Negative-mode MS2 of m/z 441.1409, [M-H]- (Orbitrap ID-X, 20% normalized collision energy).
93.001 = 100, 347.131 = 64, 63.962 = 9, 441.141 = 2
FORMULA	C22H23FN4O3S
GROUPS	amide; aniline nitrogen; sulfonamide; benzene ring; pyrazole; aryl fluoride
SMILES	Fc1ccc(-c2cc(C(=O)Nc3ccc4c(c3)CCCN4S(=O)(=O)CC)n(C)n2)cc1
